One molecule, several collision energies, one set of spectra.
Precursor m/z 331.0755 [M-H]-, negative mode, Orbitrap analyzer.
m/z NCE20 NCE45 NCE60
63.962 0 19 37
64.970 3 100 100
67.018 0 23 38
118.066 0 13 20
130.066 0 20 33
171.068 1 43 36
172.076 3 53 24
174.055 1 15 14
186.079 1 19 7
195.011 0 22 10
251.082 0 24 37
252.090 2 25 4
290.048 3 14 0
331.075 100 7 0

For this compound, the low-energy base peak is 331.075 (C16H15N2O4S-) and the high-energy base peak is 64.970 (HO2S-).
Question: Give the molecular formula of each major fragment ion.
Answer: 172.076 C11H10NO-, 130.066 C9H8N-, 67.018 C4H3O-, 64.970 HO2S-, 63.962 O2S-
Question: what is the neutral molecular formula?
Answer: C16H16N2O4S
Question: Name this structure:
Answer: 4-(3,5-DIMETHYL-1,2-OXAZOL-4-YL)-N-[(FURAN-2-YL)METHYL]BENZENE-1-SULFONAMIDE
Question: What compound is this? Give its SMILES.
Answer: S(=O)(=O)(NCc1ccco1)c1ccc(-c2c(C)noc2C)cc1
